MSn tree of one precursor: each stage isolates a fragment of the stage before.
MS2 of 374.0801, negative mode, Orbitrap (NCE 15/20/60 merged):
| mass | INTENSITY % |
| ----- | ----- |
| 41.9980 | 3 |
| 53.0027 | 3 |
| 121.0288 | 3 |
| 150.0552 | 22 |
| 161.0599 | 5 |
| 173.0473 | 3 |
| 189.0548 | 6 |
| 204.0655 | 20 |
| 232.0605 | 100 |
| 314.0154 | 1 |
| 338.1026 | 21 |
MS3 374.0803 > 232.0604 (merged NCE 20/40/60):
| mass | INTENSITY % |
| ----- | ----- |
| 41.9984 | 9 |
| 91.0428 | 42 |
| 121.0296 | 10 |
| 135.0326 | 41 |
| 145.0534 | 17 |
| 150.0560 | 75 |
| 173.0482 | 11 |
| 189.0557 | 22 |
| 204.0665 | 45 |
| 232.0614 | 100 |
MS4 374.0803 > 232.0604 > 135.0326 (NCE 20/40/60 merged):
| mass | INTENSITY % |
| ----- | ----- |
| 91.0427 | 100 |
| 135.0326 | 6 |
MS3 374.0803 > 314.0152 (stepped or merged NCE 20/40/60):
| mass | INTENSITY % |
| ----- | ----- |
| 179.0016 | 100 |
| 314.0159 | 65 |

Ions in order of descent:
C19H17ClNO5- -(C7H7ClO)-> C12H10NO4- -(C5H5O2)-> C7H5NO2-
Adduct	[M+Cl]-
Formula	C19H17NO5
Smiles	COC(=O)c1ccc(NC(=O)C2CC(=O)OC2c2ccccc2)cc1
Name	methyl 4-[(5-oxo-2-phenyloxolane-3-carbonyl)amino]benzoate
